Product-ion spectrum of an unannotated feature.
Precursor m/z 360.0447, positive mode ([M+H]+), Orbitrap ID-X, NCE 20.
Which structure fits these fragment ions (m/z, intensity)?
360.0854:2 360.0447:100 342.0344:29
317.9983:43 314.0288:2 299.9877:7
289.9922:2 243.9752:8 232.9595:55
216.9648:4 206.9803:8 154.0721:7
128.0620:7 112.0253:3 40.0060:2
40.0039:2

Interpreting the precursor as [M+H]+ gives M = 360.0447 - 1.0073, i.e. 359.0374 Da.
The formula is C15H14BrN5O (-2.1 ppm, RDBE 11).
Breaking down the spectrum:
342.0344 C15H13BrN5+, loss of water (H2O)
317.9983 C12H9BrN5O+, loss of propene (C3H6)
299.9877 C12H7BrN5+, loss of C3H8O
232.9595 C11H6BrO+, loss of C4H9N5
206.9803 C10H8Br+, loss of C5H7N5O
154.0721 C5H8N5O+, loss of C10H7Br
128.0620 C10H8+, loss of C5H7BrN5O
Which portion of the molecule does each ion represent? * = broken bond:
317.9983 *n1nnc(NC(=O)c2cccc3c(Br)cccc23)n1
232.9595 *C(=O)c1cccc2c(Br)cccc12
206.9803 *c1cccc2c(Br)cccc12
154.0721 *C(=O)Nc1nnn(CCC)n1
The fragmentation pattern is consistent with CCCn1nnc(NC(=O)c2cccc3c(Br)cccc23)n1, formula C15H14BrN5O.
